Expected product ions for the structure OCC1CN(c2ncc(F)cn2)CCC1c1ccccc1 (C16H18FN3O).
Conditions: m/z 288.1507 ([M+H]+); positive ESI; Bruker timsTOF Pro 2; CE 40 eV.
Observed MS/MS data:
91.055:12[C7H7+] 97.020:6[C4H2FN2+] 99.036:4[C4H4FN2+] 113.051:6 114.047:5[C4H5FN3+] 115.055:5[C9H7+] 117.070:6[C9H9+] 124.031:8[C5H3FN3+] 126.047:30[C5H5FN3+] 128.062:4[C5H7FN3+] 129.070:12[C10H9+] 131.086:3[C10H11+] 140.062:100[C6H7FN3+] 151.054:5 152.062:6[C7H7FN3+] 166.078:53[C8H9FN3+]
Collision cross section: 163.8
